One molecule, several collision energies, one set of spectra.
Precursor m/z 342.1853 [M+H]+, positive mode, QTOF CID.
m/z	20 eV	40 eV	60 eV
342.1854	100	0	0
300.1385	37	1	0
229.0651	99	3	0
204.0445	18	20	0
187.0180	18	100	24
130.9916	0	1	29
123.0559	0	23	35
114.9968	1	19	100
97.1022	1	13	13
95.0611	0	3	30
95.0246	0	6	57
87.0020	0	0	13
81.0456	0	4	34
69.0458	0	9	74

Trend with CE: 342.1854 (C16H28N3O3S+) dominant early, 114.9968 (C3H3N2OS+) dominant late.
{"fragments": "300.1385 C13H22N3O3S+; 229.0651 C9H13N2O3S+; 130.9916 C3H3N2O2S+; 114.9968 C3H3N2OS+; 97.1022 C7H13+; 95.0611 C5H7N2+; 87.0020 C2H3N2S+; 69.0458 C3H5N2+", "formula": "C16H27N3O3S", "smiles": "CC1CCCCC1NC(=O)C(C)S(=O)(=O)c1nccn1C(C)C"}
